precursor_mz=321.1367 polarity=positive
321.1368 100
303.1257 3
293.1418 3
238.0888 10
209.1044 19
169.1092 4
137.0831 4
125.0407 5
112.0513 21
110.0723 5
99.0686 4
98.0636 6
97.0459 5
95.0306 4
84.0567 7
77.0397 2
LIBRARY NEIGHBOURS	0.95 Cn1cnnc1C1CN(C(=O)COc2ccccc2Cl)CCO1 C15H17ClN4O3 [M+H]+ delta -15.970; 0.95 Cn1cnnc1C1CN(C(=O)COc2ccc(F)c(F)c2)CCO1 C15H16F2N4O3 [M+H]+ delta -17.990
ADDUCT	[M+H]+
NEUTRAL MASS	320.1285
CANDIDATE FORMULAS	C15H17FN4O3 (+3.0 ppm), C11H16N10S (+4.4 ppm), C14H25ClN2O2S (-9.7 ppm), C9H22ClFN4O5 (+9.8 ppm); 50 CHNOPSFCl formulas within 10 ppm
FORMULA	C15H17FN4O3
FRAGMENTS	238.0888 C12H13FNO3+, 125.0407 C7H6FO+, 97.0459 C6H6F+, 95.0306 C6H4F+, 84.0567 C3H6N3+
SMILES	Cn1cnnc1C1CN(C(=O)COc2ccccc2F)CCO1
INSTRUMENT	Bruker timsTOF Pro 2
COLLISION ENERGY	stepped 20/40/60 eV
CCS	167.2
